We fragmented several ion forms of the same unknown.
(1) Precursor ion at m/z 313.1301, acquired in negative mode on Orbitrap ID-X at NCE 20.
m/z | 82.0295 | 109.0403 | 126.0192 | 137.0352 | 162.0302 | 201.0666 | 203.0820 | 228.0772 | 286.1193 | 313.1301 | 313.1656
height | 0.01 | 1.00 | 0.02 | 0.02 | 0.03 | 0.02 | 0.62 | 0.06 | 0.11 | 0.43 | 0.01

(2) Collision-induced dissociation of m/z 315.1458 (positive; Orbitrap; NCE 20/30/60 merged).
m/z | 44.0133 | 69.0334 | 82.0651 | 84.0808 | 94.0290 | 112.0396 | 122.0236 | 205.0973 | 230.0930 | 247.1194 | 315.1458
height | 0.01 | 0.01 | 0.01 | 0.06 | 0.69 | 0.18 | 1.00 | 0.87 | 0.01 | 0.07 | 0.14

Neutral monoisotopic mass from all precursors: 314.1374 from 313.1301 as [M-H]-; 314.1385 from 315.1458 as [M+H]+.
FORMULA	C16H18N4O3
FRAGMENTS	from the [M+H]+ precursor, 247.1194 C12H15N4O2+, 205.0973 C11H13N2O2+, 122.0236 C6H4NO2+, 94.0290 C5H4NO+, 84.0808 C5H10N+
SMILES	O=C(c1cncc(O)c1)N1CCCCC1c1noc(C2CC2)n1
